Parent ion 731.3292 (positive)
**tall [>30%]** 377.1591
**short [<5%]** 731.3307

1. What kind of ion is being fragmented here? [2M+Na]+
2. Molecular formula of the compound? C19H22N4O3
3. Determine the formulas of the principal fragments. 377.1591 C19H22N4NaO3+
4. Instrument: Bruker timsTOF Pro 2
5. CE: 20 eV
6. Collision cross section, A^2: 269.0
